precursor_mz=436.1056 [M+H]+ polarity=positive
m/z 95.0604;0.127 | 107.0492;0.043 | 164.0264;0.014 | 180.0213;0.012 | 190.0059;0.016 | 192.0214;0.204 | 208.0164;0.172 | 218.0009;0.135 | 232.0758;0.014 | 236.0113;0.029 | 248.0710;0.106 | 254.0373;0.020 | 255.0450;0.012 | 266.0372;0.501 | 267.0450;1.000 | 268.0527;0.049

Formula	C23H18ClN3O4
Groups	carboxylic acid; phenol; benzene ring; pyridine; aryl chloride
Smiles	O=C(O)COc1ccccc1C(Nc1ccccn1)c1cc(Cl)c2cccnc2c1O
Name	Mcl1-IN-1
Instrument	Orbitrap ID-X
Collision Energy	NCE 60
